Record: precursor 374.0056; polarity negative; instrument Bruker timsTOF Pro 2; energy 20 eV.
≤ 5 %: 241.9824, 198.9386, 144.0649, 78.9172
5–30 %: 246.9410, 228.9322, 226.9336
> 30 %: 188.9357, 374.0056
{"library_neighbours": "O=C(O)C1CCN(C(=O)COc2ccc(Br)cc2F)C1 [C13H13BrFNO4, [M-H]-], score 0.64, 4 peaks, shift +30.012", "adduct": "[M-H]-", "formula": "C14H15BrFNO5", "fragments": "241.9824 C9H9BrNO2-; 188.9357 C6H3BrFO-", "smiles": "O=C(O)CC1CN(C(=O)COc2ccc(Br)cc2F)CCO1"}
